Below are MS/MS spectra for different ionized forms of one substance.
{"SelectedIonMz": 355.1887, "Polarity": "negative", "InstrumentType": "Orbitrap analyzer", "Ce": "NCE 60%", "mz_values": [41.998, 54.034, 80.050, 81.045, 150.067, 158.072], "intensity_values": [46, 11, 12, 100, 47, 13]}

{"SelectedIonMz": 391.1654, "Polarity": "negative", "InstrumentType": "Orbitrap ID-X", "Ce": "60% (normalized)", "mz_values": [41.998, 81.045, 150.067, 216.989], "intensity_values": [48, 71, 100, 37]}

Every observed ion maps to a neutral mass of 356.1960 from 355.1887 as [M-H]-, 356.1960 from 391.1654 as [M+Cl]-.
Formula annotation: C18H24N6O2. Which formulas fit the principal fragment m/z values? from the [M-H]- precursor, 158.072 C9H8N3-; 150.067 C7H8N3O-; 81.045 C4H5N2-; 54.034 C3H4N-; 41.998 CNO-. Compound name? (4aR,8aR)-1,4-bis(4-methyl-1H-pyrazole-3-carbonyl)-decahydroquinoxaline. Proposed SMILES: Cc1cn[nH]c1C(=O)N1CCN(C(=O)c2[nH]ncc2C)C2CCCCC21.
